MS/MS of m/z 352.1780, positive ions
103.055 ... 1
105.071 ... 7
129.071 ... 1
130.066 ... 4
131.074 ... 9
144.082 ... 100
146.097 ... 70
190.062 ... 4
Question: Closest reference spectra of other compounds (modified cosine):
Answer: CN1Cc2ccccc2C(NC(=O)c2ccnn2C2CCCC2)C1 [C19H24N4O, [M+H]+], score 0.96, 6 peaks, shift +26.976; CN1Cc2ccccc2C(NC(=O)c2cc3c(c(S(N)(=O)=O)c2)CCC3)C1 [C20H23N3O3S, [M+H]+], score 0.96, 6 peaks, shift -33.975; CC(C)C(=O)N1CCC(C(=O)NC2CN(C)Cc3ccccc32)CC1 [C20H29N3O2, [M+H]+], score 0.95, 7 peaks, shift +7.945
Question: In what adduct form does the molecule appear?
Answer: [M+H]+
Question: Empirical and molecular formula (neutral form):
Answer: C19H21N5O2
Question: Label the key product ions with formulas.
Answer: 146.097 C10H12N+, 144.082 C10H10N+, 131.074 C9H9N+
Question: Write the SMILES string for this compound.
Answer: Cc1oc(-c2cnn(C)c2)nc1C(=O)NC1CN(C)Cc2ccccc21
Question: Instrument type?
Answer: Bruker timsTOF Pro 2
Question: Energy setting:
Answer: 40 eV
Question: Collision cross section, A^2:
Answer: 190.7
